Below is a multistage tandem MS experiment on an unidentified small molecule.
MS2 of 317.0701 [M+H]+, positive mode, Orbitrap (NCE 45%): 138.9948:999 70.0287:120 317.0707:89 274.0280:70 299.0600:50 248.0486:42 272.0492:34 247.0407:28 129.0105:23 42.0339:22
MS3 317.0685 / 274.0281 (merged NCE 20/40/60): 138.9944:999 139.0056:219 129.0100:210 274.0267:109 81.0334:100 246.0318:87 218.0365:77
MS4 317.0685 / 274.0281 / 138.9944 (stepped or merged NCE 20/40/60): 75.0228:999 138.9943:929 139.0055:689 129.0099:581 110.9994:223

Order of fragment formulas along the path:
C16H14ClN2O3+, minus C2H5N gives C14H9ClNO3+, minus C7H5NO2 gives C7H4ClO+
What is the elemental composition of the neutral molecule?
C16H13ClN2O3
What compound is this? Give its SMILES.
O=C(Nc1ccc2c(c1)C(=O)NCCO2)c1cccc(Cl)c1
